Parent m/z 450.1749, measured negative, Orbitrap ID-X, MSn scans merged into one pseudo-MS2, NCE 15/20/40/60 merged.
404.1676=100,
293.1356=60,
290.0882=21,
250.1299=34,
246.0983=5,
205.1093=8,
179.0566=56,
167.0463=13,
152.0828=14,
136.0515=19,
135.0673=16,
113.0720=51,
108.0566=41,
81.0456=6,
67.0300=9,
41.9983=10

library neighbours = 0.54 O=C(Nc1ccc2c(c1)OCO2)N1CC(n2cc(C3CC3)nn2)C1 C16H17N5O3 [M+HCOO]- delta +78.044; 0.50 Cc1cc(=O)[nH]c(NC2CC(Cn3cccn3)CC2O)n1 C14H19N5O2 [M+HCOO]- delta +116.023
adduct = [M+HCOO]-
candidate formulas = C17H23N7O5 (+1.6 ppm), C11H25F2N7O7 (-4.1 ppm), C12H32ClN7O2S2 (+4.8 ppm); 52 CHNOPSFCl formulas within 5 ppm
formula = C17H23N7O5
fragments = 404.1676 C17H22N7O5-; 290.0882 C12H12N5O4-; 167.0463 C7H7N2O3-; 152.0828 C7H10N3O-; 136.0515 C6H6N3O-; 135.0673 C6H7N4-; 113.0720 C5H9N2O-; 108.0566 C5H6N3-
neutral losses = CH2O2 (formic acid from the adduct) to 404.1676
diagnostic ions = 41.9983 = cyanate
class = Amino acids, peptides, and analogues
smiles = CN1C(=O)CC(C(=O)NC(Cc2cnc[nH]2)C(=O)N2CCCC2C(N)=O)NC1=O
name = Taltirelin
